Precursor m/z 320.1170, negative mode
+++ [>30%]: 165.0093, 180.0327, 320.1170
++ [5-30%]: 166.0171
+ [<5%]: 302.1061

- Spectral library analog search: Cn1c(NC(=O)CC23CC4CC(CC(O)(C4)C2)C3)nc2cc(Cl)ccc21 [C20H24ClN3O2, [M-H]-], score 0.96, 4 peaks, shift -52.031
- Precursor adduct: [M-H]-
- Which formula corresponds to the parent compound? C16H20ClN3O2
- Structure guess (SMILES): Cn1c(NC(=O)CCC2CCOCC2)nc2c(Cl)cccc21
- Title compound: N-(4-chloro-1-methyl-1H-1,3-benzodiazol-2-yl)-3-(oxan-4-yl)propanamide
- MS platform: Orbitrap ID-X
- Which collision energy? stepped or merged NCE 20/45/60
